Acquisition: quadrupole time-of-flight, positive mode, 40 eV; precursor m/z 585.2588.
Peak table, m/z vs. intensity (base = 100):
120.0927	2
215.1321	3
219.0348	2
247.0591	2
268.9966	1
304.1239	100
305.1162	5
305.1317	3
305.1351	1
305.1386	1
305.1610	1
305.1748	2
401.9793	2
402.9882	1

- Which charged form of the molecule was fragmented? [2M+Na]+
- How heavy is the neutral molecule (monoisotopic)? 281.1351
- Assigned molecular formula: C11H18F3N3O2
- What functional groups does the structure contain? amide; urea; pyrrolidine; trifluoromethyl
- Give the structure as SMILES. C(F)(F)(F)CN(C)C(=O)CNC(=O)N1CCC(C)C1
